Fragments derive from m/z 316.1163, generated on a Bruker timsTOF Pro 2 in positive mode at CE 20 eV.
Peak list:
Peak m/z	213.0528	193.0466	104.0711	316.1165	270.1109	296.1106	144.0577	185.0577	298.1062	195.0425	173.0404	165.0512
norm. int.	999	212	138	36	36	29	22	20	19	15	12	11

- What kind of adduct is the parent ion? [M+H]+
- What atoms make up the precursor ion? C15H17F3NO3+
- Assign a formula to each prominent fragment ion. 270.1109 C14H15F3NO+, 213.0528 C11H8F3O+, 104.0711 C4H10NO2+
- Label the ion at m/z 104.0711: C4H10NO2+
- What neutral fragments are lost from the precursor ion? CH2O2 (formic acid (or H2O + CO)) to 270.1109
- Empirical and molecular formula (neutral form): C15H16F3NO3
- Structural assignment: FC(F)(F)c1ccccc1C1CC1C(=O)N(C)C(C)C(=O)O
- Putative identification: 2-(N-methyl-1-{2-[2-(trifluoromethyl)phenyl]cyclopropyl}formamido)propanoic acid
